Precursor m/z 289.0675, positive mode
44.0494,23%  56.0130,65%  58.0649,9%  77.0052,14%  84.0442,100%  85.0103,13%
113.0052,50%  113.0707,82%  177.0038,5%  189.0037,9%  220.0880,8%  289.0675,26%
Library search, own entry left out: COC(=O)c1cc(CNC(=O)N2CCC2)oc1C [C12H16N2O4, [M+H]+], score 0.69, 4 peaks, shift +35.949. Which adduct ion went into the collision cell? [M+H]+. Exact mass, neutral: 288.0602. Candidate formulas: C11H16N2O3S2 (0.0 ppm), C13H11F3O4 (-2.5 ppm), C6H17ClN6OS2 (+2.9 ppm), C12H9FN6S (+3.1 ppm); 26 CHNOPSFCl formulas within 5 ppm. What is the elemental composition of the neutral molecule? C11H16N2O3S2. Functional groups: sulfone, urea, thiophene. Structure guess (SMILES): N(Cc1ccc(S(=O)(=O)CC)s1)C(=O)N1CCC1. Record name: N-{[5-(ethanesulfonyl)thiophen-2-yl]methyl}azetidine-1-carboxamide. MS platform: Orbitrap ID-X, MSn scans merged into one pseudo-MS2. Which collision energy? NCE 15/20/40/60 merged.
